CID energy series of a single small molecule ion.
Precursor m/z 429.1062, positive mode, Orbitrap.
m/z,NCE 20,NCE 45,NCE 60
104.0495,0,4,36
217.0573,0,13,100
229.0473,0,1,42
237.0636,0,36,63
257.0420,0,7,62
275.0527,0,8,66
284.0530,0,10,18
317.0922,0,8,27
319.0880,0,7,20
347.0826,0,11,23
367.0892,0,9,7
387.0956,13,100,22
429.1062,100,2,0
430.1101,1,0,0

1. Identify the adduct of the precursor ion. [M+H]+
2. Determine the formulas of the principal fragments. 387.0956 C20H14F3N2O3+, 347.0826 C20H12FN2O3+, 317.0922 C19H13N2O3+, 257.0420 C12H8F3O3+, 229.0473 C11H8F3O2+
3. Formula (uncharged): C22H15F3N2O4
4. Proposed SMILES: Cc1c(OC(C)=O)ccc2c(=O)c(-c3cnn(-c4ccccc4)c3)c(C(F)(F)F)oc12
